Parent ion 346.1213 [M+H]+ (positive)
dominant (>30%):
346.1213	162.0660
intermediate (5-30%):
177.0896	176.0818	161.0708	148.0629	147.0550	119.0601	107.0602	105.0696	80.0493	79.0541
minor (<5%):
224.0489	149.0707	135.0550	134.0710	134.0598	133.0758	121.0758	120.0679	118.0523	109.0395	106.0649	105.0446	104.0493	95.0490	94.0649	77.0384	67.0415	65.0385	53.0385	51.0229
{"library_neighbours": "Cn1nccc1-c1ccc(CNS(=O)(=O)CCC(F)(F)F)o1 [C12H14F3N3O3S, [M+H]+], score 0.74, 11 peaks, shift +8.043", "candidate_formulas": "C16H21ClFNO4 (-0.8 ppm), C17H19N3O3S (-2.0 ppm), C11H18F3N3O6 (-2.2 ppm), C17H16F5NO (-3.4 ppm); 39 CHNOPSFCl formulas within 5 ppm", "formula": "C17H19N3O3S", "fragments": "177.0896 C9H11N3O+, 176.0818 C9H10N3O+, 162.0660 C8H8N3O+, 161.0708 C9H9N2O+, 107.0602 C6H7N2+, 105.0696 C8H9+, 80.0493 C5H6N+, 79.0541 C6H7+", "groups": "sulfonamide; benzene ring; furan; pyrazole", "smiles": "Cc1cccc(CS(=O)(=O)NCc2ccc(-c3ccnn3C)o2)c1", "instrument": "Orbitrap ID-X, MSn scans merged into one pseudo-MS2", "collision_energy": "stepped or merged NCE 20/40/45/60"}
